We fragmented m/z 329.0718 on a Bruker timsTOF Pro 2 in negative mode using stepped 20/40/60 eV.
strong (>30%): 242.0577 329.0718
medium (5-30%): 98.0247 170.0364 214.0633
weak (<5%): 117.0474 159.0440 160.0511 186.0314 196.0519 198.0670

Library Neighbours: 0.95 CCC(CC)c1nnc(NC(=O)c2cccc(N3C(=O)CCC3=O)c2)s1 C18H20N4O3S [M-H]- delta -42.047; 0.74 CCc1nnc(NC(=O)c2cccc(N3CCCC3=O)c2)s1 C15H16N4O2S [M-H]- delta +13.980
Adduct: [M-H]-
Formula: C15H14N4O3S
Rdbe: 11
Groups: amide; imide; benzene ring
Smiles: CCc1nnc(NC(=O)c2cccc(N3C(=O)CCC3=O)c2)s1
